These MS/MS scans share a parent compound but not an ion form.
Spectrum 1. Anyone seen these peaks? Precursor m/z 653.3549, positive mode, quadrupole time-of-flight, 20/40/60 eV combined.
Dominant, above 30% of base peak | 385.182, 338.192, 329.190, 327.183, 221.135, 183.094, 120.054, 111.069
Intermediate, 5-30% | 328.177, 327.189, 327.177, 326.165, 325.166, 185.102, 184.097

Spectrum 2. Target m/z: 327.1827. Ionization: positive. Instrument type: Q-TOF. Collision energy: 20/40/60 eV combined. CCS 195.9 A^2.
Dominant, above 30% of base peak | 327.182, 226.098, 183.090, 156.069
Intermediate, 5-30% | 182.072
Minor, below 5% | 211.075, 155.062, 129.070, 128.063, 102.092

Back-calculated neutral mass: 326.1738 from 653.3549 as [2M+H]+; 326.1754 from 327.1827 as [M+H]+.
1. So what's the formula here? C18H22N4O2
2. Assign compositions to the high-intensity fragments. from the [M+H]+ precursor, 226.098 C13H12N3O+; 183.090 C12H11N2+; 182.072 C11H8N3+; 156.069 C10H8N2+
3. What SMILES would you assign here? c1(C(C)NC(=O)N2CCOCC2C)ccc(-c2cncnc2)cc1
